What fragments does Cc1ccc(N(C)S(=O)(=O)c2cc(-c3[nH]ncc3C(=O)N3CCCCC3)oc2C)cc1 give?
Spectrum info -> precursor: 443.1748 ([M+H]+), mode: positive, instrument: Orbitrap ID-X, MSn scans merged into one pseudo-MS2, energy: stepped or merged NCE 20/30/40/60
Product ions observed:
{"ms2": [[65.0385, 9, "C5H5+"], [77.0385, 2, "C6H5+"], [78.0463, 4, "C6H6+"], [79.0541, 2, "C6H7+"], [86.0961, 6, "C5H12N+"], [91.0541, 16, "C7H7+"], [95.0490, 3, "C6H7O+"], [106.0650, 3, "C7H8N+"], [120.0806, 51, "C8H10N+"], [121.0883, 100, "C8H11N+"], [324.1013, 4, "C14H18N3O4S+"], [443.1739, 10, "C22H27N4O4S+"]]}
